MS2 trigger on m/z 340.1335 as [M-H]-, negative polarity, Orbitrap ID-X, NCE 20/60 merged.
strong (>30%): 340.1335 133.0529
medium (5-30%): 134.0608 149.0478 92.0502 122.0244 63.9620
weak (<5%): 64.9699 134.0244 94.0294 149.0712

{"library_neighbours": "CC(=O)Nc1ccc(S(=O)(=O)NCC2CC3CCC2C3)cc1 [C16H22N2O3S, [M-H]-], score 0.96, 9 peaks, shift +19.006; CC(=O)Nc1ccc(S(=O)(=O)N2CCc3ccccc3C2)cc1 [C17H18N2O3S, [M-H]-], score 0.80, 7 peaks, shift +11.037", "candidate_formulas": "C15H23N3O4S (-0.4 ppm), C15H29ClFNS2 (-1.8 ppm), C8H20F5N7S (-3.9 ppm), C16H24NO5P (+4.6 ppm), C21H18F3N (+4.8 ppm); 26 CHNOPSFCl formulas within 5 ppm", "formula": "C15H23N3O4S", "fragments": "134.0608 C8H8NO-; 133.0529 C8H7NO-; 92.0502 C6H6N-", "smiles": "CC(=O)Nc1ccc(S(=O)(=O)NCCCN2CCOCC2)cc1"}
